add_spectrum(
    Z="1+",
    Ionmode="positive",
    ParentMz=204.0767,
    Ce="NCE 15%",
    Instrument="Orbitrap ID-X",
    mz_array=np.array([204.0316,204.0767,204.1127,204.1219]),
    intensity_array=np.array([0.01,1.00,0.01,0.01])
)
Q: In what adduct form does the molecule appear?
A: [M+H]+
Q: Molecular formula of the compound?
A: C10H9N3O2
Q: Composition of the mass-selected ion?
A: C10H10N3O2+
